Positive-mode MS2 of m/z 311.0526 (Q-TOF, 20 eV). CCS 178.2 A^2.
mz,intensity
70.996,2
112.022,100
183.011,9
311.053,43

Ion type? [M+H]+
Formulas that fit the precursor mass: C13H14N2O3S2 (+2.4 ppm), C9H15Cl2F3N2O2 (-3.0 ppm), C11H5F3N6O2 (+8.8 ppm); 82 CHNOPSFCl formulas within 10 ppm
Predicted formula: C13H14N2O3S2
Structure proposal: Cc1nc(CNC(=O)c2ccc(S(C)(=O)=O)cc2)cs1
Which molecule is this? 4-methanesulfonyl-N-[(2-methyl-1,3-thiazol-4-yl)methyl]benzamide
